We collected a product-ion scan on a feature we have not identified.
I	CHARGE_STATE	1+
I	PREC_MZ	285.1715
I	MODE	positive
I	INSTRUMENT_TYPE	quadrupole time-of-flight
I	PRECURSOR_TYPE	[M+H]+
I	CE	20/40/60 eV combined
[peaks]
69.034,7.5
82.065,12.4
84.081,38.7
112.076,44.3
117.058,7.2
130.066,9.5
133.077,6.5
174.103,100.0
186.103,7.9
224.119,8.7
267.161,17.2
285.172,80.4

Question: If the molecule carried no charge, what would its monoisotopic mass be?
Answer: 284.1637
Question: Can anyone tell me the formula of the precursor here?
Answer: C16H21N4O+
Question: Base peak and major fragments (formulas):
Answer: 267.161 C16H19N4+; 174.103 C10H12N3+; 112.076 C6H10NO+; 84.081 C5H10N+; 82.065 C5H8N+
Question: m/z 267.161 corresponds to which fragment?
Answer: C16H19N4+
Question: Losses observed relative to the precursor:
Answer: H2O (water) to 267.161
Question: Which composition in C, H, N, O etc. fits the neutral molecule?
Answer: C16H20N4O
Question: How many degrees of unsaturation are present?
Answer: 9
Question: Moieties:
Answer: amide; tertiary amine; benzene ring; pyrrolidine; pyrazole
Question: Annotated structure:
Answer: N(C(=O)C1CCN(C)C1)c1cc(C)n(-c2ccccc2)n1
